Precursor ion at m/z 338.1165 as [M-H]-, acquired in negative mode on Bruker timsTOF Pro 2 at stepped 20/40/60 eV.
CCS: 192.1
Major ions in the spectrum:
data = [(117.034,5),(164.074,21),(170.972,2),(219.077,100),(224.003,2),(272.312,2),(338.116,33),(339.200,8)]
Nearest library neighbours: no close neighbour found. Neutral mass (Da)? 339.1219. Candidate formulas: C16H14FN7O (-1.8 ppm), C18H17N3O4 (+5.5 ppm), C7H21Cl2F2N9 (-8.0 ppm); 63 CHNOPSFCl formulas within 10 ppm. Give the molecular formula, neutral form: C18H17N3O4. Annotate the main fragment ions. 164.074 C9H10NO2-. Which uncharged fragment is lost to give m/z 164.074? C9H6N2O2. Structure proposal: COc1ccccc1CNC(=O)Cn1c(-c2ccccc2)noc1=O. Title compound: N-[(2-methoxyphenyl)methyl]-2-(5-oxo-3-phenyl-4,5-dihydro-1,2,4-oxadiazol-4-yl)acetamide.
